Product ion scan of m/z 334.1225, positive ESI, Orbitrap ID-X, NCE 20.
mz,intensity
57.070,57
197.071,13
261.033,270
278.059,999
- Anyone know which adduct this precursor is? [M+H]+
- What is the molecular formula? C16H19N3O3S
- Any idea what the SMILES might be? CC(C)(C)NS(=O)(=O)c1ccc(NC(=O)c2ccncc2)cc1
